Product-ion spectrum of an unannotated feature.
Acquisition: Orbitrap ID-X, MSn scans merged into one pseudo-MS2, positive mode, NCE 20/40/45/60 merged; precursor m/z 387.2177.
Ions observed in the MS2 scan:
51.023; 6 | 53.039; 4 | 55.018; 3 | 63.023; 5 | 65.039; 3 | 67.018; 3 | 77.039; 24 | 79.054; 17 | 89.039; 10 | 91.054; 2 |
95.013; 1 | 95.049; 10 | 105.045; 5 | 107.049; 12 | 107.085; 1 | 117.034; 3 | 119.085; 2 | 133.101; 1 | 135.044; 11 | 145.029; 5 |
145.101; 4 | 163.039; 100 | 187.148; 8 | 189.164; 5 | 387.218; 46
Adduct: [M+H-H2O]+
Fragments: 187.148 C14H19+; 163.039 C9H7O3+; 135.044 C8H7O2+; 107.049 C7H7O+; 95.049 C6H7O+; 89.039 C7H5+; 79.054 C6H7+; 77.039 C6H5+
Formula: C23H32O6
Groups: carboxylic acid; ester; alcohol
Smiles: CC=CC=CC=CC(=O)OC1C=C(CO)C(O)(C(=O)O)C2(C)CCCC(C)(C)C12
Name: Ustusoic acid A
Reported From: Aspergillus ustus
